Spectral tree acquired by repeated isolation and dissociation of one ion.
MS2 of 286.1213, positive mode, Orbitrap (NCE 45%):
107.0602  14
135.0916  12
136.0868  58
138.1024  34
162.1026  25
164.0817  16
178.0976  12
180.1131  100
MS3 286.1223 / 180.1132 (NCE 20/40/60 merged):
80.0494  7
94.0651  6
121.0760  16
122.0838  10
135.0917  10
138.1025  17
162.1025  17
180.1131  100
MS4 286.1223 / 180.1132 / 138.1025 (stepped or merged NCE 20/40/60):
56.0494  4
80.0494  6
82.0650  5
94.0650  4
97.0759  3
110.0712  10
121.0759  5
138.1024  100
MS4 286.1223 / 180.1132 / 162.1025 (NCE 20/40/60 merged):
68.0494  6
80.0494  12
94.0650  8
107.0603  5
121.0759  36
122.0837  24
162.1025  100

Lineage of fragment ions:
C12H20N3O3S+, minus C3H6O2S gives C9H14N3O+, minus C2H2O gives C7H12N3+
C12H20N3O3S+, minus C3H6O2S gives C9H14N3O+, minus H2O gives C9H12N3+
{"adduct": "[M+H]+", "formula": "C12H19N3O3S", "smiles": "CC(C)S(=O)(=O)CC(=O)Nc1c2c(nn1C)CCC2"}
